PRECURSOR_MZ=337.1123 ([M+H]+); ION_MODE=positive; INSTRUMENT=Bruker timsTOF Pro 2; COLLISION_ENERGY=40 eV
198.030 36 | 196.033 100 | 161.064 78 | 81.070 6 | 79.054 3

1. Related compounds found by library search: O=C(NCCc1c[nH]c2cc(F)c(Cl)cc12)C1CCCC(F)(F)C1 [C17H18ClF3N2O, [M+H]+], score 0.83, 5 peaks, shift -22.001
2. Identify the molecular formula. C17H18ClFN2O2
3. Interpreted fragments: 196.033 C10H8ClFN+; 161.064 C10H8FN+; 81.070 C6H9+
4. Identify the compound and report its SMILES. C=CC1OCCC1C(=O)NCCc1c[nH]c2cc(F)c(Cl)cc12
